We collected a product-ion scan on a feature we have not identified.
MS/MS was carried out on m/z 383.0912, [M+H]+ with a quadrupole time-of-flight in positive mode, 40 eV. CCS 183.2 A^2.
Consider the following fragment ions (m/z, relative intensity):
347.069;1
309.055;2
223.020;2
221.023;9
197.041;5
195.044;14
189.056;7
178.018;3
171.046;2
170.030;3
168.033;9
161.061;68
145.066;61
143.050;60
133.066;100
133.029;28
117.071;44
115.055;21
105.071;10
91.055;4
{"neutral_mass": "382.0833", "precursor_ion": "C19H16ClN4O3+", "fragments": "161.061 C10H9O2+; 145.066 C10H9O+; 133.066 C9H9O+", "diagnostic_ions": "91.055 = benzyl/tropylium", "formula": "C19H15ClN4O3", "rdbe": "14", "groups": "lactone; amide; benzene ring; aryl chloride", "smiles": "CC1(C(=O)Nc2cc(Cl)ccc2-n2cncn2)Cc2ccccc2C(=O)O1"}
